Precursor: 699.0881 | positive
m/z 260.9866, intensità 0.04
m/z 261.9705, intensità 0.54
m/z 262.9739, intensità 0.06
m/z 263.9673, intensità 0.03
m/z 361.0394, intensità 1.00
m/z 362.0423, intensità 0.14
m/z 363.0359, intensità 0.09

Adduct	[2M+Na]+
Formula	C15H15ClN2O3S
Instrument	Bruker timsTOF Pro 2
Collision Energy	40 eV
Ccs	251.7
